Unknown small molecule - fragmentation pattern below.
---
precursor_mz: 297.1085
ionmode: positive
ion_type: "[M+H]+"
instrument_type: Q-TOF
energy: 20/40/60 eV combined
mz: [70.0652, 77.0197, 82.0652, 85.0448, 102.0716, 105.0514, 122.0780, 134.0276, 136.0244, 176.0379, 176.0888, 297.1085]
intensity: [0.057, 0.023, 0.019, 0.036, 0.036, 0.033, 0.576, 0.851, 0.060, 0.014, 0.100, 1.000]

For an [M+H]+ ion, the uncharged species has mass 297.1085 - 1.0073 = 296.1012 Da.
Taking C11H18F2N2O3S from the 41 candidates at 10 ppm (+2.0 ppm error, RDBE 3).
Formulas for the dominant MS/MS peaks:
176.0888 C8H12F2NO+, loss of C3H7NO2S
134.0276 C4H8NO2S+, loss of C7H11F2NO
122.0780 C5H10F2N+, loss of C6H9NO3S
102.0716 C5H9FN+, loss of C6H10FNO3S
70.0652 C4H8N+, loss of C7H11F2NO3S
Hence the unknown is O=C(CCN1CCCS1(=O)=O)N1CC(CC(F)F)C1, corresponding to C11H18F2N2O3S.
Isomeric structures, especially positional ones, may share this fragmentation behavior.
